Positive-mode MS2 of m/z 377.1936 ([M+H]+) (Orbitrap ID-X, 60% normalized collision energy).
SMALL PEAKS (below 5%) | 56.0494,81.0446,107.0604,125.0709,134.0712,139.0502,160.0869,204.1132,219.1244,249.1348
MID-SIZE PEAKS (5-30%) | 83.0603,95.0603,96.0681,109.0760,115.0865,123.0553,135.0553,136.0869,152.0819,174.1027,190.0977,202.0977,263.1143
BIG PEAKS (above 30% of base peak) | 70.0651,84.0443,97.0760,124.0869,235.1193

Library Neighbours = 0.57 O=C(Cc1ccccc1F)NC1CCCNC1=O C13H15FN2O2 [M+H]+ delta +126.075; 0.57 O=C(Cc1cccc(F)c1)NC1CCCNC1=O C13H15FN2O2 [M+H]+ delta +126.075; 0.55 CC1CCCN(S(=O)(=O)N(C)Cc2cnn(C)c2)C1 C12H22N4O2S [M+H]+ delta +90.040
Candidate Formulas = C17H24N6O4 (+1.1 ppm), C14H31ClF2N4OS (-3.2 ppm), C13H28F3N4O3P (+3.2 ppm); 36 CHNOPSFCl formulas within 5 ppm
Formula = C17H24N6O4
Rdbe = 9
Groups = amide, lactam, pyrrolidine, imidazole
Smiles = Cn1cncc1CC(NC(=O)C1CCC(=O)N1)C(=O)N1CCCC1C(N)=O
Name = L-Prolinamide,5-oxo-L-prolyl-3-methyl-L-histidyl-
